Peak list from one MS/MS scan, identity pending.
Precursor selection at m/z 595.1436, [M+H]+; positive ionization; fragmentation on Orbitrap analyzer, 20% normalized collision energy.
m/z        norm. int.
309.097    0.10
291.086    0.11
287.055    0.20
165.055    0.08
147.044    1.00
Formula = C30H26O13
Groups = ester, phenol, alcohol, glycoside, benzene ring
Smiles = O=C(C=Cc1ccc(O)cc1)OCC1OC(Oc2c(-c3ccc(O)cc3)oc3cc(O)cc(O)c3c2=O)C(O)C(O)C1O
Name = Tiliroside
